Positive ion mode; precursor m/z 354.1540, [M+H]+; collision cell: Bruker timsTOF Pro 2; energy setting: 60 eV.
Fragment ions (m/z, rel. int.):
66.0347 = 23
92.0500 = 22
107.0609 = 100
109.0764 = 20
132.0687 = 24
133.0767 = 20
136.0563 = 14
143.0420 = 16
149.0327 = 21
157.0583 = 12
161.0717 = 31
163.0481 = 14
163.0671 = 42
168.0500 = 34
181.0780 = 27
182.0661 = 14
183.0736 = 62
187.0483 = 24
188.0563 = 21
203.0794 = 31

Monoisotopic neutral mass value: 353.1463. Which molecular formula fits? C16H18F3N5O. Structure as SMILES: Cc1cc(C(=O)N2CCCC(c3ncc(C(F)(F)F)[nH]3)C2)nc(C)n1.
